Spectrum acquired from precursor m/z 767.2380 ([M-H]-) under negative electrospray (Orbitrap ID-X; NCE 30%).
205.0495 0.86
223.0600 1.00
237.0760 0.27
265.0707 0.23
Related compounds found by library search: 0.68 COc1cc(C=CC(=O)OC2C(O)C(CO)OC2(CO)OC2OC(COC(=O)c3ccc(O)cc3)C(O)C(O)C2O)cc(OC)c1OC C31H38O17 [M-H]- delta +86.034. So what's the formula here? C35H44O19. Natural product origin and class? Shikimates and Phenylpropanoids; Lignans. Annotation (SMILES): COc1cc(C=CC(=O)OCC2OC(OC3(CO)OC(CO)C(O)C3OC(=O)C=Cc3cc(OC)c(OC)c(OC)c3)C(O)C(O)C2O)cc(OC)c1O. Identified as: Tenuifoliside C. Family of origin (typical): Polygalaceae.
